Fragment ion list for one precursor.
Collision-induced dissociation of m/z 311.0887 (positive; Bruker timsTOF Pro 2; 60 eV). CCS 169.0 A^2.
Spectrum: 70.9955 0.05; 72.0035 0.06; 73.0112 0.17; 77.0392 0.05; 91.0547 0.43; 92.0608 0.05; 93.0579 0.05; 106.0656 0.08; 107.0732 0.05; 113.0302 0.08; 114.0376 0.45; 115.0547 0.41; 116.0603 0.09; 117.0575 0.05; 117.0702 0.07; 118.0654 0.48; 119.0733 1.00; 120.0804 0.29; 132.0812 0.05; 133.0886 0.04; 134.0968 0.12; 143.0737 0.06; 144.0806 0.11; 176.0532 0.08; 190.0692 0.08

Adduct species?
[M+H]+
Neutral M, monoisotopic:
310.0810
Which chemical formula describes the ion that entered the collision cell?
C14H19N2O2S2+
For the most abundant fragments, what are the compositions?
119.0733 C8H9N+; 118.0654 C8H8N+; 115.0547 C9H7+; 114.0376 C5H8NS+; 91.0547 C7H7+
What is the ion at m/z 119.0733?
C8H9N+
The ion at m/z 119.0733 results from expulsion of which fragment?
C6H10NO2S2
Diagnostic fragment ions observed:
91.0547 = benzyl/tropylium; 77.0392 = phenyl
Write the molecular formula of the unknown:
C14H18N2O2S2
Determine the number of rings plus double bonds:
7
Groups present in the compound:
aniline nitrogen; sulfonamide; benzene ring; thiazole
What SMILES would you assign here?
CCc1cccc(C)c1NS(=O)(=O)c1sc(C)nc1C
